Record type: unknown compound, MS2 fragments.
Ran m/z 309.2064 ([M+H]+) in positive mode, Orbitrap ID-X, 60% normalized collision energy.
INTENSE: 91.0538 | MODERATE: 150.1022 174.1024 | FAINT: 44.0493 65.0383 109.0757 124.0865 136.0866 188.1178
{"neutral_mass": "308.2001", "precursor_ion": "C19H25N4+", "fragments": "174.1024 C10H12N3+, 150.1022 C8H12N3+, 91.0538 C7H7+", "diagnostic_ions": "91.0538 = benzyl/tropylium", "formula": "C19H24N4", "rdbe": "10", "groups": "tertiary amine, benzene ring, pyrrolidine, pyrimidine", "smiles": "c1ccc(CN2CC3CN(c4nc(C)cc(C)n4)CC3C2)cc1"}
